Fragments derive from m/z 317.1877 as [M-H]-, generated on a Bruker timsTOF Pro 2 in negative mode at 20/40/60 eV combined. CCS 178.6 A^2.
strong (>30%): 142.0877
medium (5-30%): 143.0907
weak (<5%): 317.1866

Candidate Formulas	C18H26N2O3 (+2.0 ppm), C16H28F2N2S (+2.7 ppm), C13H27ClN6O (+4.7 ppm), C15H30N2O3S (-8.6 ppm); 17 CHNOPSFCl formulas within 10 ppm
Formula	C18H26N2O3
Precursor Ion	C18H25N2O3-
Smiles	c1cccc(C(C)(C)CNC(=O)N2CC(C)CC(C(=O)O)C2)c1
Name	5-methyl-1-[(2-methyl-2-phenylpropyl)carbamoyl]piperidine-3-carboxylic acid
